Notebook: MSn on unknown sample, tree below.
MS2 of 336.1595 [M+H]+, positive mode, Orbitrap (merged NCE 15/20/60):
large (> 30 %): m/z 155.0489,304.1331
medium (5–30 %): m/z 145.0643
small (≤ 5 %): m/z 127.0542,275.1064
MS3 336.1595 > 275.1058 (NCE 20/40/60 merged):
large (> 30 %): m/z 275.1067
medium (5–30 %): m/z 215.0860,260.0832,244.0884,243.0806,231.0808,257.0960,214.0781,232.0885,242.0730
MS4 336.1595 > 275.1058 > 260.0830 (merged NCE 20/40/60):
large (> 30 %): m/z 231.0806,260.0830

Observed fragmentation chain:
C21H22NO3+ -(C2H7NO)-> C19H15O2+ -(CH3)-> C18H12O2+
{"formula": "C21H21NO3", "smiles": "COc1cccc(C(CNC(=O)c2cccc3ccccc23)OC)c1"}
